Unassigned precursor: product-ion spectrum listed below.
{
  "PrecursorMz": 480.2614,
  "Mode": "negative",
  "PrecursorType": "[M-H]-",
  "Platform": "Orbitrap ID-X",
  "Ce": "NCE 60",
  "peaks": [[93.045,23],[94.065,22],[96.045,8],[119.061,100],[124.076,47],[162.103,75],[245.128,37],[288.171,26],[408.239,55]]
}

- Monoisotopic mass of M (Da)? 481.2689
- Elemental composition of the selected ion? C26H34N5O4-
- Major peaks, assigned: 408.239 C23H30N5O2-; 288.171 C16H22N3O2-; 245.128 C14H17N2O2-
- Formula: C26H35N5O4
- Functional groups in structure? ester, amide, pyridine, piperidine, piperazine
- Give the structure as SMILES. CCOC(=O)c1[nH]c(C)c(C(=O)N2CCC(CC(=O)N3CCN(c4ccccn4)CC3)CC2)c1C
